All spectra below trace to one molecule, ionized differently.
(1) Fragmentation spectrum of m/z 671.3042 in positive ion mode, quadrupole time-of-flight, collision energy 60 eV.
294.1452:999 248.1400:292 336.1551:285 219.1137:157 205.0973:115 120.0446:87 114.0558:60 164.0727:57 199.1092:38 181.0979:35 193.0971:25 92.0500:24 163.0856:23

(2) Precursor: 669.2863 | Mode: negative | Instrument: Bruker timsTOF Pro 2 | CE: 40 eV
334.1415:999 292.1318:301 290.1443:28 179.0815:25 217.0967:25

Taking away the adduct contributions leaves 335.1485 from 671.3042 as [2M+H]+; 335.1468 from 669.2863 as [2M-H]-.
1. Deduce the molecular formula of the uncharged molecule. C16H21N3O5
2. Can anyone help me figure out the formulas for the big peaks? from the [2M-H]- precursor, 334.1415 C16H20N3O5-, 292.1318 C14H18N3O4-
3. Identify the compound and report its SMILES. CC(=O)N(CC(=O)O)CC1CN(C(=O)c2cncc(C)c2)CCO1
4. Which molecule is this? 2-(N-{[4-(5-methylpyridine-3-carbonyl)morpholin-2-yl]methyl}acetamido)acetic acid
